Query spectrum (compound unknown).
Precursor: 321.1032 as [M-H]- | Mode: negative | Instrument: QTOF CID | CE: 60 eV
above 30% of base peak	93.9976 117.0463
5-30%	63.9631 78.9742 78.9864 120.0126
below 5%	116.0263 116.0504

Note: [M-H]- assumed; M = 321.1032 + 1.0073 = 322.1105 Da.
There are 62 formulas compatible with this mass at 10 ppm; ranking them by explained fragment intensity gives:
C14H18N4O3S +1.6 ppm, 100%
C11H19FN4O4S -1.9 ppm, 100%
C12H23N2O4PS -3.5 ppm, 100%
C12H20FN2O5P +3.4 ppm, 96%
C10H17F2N6O2P -4.3 ppm, 96%
Result: C14H18N4O3S (+1.6 ppm, RDBE 8). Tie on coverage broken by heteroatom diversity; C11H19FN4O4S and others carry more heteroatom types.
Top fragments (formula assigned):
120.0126 C3H6NO2S-, loss of C11H11N3O
117.0463 C7H5N2-, loss of C7H12N2O3S
93.9976 CH4NO2S-, loss of C13H13N3O
78.9864 CH3O2S-, loss of C13H14N4O
78.9742 HNO2S-, loss of C14H16N3O
Annotated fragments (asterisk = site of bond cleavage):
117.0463 *c1n[nH]c2ccccc12
93.9976 *N(*)S(C)(=O)=O
78.9864 *S(C)(=O)=O
The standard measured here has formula C14H18N4O3S and structure CS(=O)(=O)N1CCCN(C(=O)c2n[nH]c3ccccc23)CC1.
